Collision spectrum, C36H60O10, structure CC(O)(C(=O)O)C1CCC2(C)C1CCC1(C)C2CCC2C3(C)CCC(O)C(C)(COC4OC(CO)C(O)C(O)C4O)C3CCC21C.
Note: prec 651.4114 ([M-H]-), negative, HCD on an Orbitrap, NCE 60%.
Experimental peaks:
59.0135 / 100 = C2H3O2-, 71.0135 / 51 = C3H3O2-, 101.0242 / 60 = C4H5O3-
